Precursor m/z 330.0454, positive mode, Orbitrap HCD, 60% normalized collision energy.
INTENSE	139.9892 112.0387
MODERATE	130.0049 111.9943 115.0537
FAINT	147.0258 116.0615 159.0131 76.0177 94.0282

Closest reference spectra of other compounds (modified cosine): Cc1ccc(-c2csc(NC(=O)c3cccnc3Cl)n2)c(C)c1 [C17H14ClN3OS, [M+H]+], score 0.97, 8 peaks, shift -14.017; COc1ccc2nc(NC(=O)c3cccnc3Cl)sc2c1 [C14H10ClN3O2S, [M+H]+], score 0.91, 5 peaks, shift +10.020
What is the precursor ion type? [M+H]+
Possible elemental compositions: C16H12ClN3OS (-2.5 ppm), C13H15NO5S2 (-3.2 ppm), C7H14F3NO8S (-3.3 ppm), C11H15ClF2NO4P (-4.3 ppm), C13H7N5O6 (-4.6 ppm); 48 CHNOPSFCl formulas within 5 ppm
Assigned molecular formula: C16H12ClN3OS
Ion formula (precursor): C16H13ClN3OS+
RDBE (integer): 12
Connectivity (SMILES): Cc1sc(NC(=O)c2cccnc2Cl)nc1-c1ccccc1
